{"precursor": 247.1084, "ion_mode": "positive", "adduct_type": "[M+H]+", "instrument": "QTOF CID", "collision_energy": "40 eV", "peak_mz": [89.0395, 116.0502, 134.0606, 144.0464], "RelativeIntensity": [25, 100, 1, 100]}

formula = C13H14N2O3
smiles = C(=O)(O)CCN(C)C(=O)c1ccc(CC#N)cc1
